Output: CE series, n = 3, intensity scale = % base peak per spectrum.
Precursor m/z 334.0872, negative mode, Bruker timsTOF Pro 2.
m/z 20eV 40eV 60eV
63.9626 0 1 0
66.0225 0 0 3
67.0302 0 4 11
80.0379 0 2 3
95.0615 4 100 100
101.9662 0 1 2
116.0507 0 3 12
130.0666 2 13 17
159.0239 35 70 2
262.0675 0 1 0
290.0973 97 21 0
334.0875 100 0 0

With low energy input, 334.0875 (C15H16N3O4S-) is the prominent product ion; with high energy input, 95.0615 (C5H7N2-) is.
1. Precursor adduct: [M-H]-
2. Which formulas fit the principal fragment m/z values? 290.0973 C14H16N3O2S-, 130.0666 C9H8N-, 116.0507 C8H6N-, 95.0615 C5H7N2-, 67.0302 C3H3N2-
3. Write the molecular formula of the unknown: C15H17N3O4S
4. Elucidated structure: CCn1cc(S(=O)(=O)N2CC(CC(=O)O)c3ccccc32)cn1
5. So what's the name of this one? 2-{1-[(1-ethyl-1H-pyrazol-4-yl)sulfonyl]-2,3-dihydro-1H-indol-3-yl}acetic acid
